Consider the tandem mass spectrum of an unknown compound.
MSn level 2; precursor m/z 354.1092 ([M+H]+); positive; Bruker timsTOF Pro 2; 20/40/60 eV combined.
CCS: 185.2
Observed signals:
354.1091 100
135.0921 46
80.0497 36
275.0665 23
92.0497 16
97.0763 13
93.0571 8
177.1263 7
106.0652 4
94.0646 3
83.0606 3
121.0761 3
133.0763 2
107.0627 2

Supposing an [M+H]+ ion, M works out to 354.1092 - 1.0073 = 353.1019 Da.
Neutral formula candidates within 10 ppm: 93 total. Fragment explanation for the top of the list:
C11H15N9O3S +0.2 ppm, 100%
C19H19N3S2 -0.3 ppm, 100%
C16H17F2N3O2S +2.7 ppm, 100%
The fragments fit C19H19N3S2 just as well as C16H17F2N3O2S, but the true formula is C16H17F2N3O2S (+2.7 ppm, RDBE 9).
Product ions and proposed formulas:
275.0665 C11H13F2N2O2S+, loss of C5H5N
135.0921 C8H11N2+, loss of C8H7F2NO2S
97.0763 C5H9N2+, loss of C11H9F2NO2S
92.0497 C6H6N+, loss of C10H12F2N2O2S
80.0497 C5H6N+, loss of C11H12F2N2O2S
Rough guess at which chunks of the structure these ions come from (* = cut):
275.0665 *CN1CCN(S(=O)(=O)c2ccc(F)c(F)c2)CC1
97.0763 *CN1CCN(*)CC1
92.0497 *Cc1ccncc1
80.0497 *c1ccncc1
Compound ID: 1-(3,4-difluorobenzenesulfonyl)-4-[(pyridin-4-yl)methyl]piperazine; molecular formula C16H17F2N3O2S; SMILES O=S(=O)(c1ccc(F)c(F)c1)N1CCN(Cc2ccncc2)CC1
